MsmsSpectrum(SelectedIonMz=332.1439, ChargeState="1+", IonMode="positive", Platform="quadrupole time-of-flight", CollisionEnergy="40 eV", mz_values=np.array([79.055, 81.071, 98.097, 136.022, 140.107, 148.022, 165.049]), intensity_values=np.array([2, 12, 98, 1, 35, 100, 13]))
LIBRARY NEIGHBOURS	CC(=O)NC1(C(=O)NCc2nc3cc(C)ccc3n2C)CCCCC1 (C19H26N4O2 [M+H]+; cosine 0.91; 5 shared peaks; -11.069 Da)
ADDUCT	[M+H]+
CANDIDATE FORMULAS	C25H17N (+1.6 ppm), C14H20ClF2N5 (-2.7 ppm), C17H21N3O2S (+3.6 ppm), C11H21ClF3N5O (-6.2 ppm), C12H26ClNO7 (-9.5 ppm); 52 CHNOPSFCl formulas within 10 ppm
FORMULA	C17H21N3O2S
PRECURSOR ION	C17H22N3O2S+
FRAGMENTS	148.022 C8H6NS+; 140.107 C8H14NO+; 98.097 C6H12N+
SMILES	C1CCC(C(NC(C)=O)C(=O)NCc2nc3ccccc3s2)C1
NAME	N-[(1,3-benzothiazol-2-yl)methyl]-2-cyclopentyl-2-acetamidoacetamide
